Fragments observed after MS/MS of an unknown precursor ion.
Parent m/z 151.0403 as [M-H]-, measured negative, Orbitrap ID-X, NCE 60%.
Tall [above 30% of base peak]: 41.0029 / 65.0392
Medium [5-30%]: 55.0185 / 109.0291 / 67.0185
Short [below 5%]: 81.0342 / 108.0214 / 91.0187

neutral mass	152.0473
precursor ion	C8H7O3-
fragments	109.0291 C6H5O2-, 81.0342 C5H5O-, 65.0392 C5H5-, 41.0029 C2HO-
formula	C8H8O3
rdbe	5
class	Organic oxygen compounds > Organooxygen compounds > Carbonyl compounds
groups	ketone, phenol, benzene ring
smiles	c1(C(C)=O)cc(O)cc(O)c1
name	3',5'-Dihydroxyacetophenone
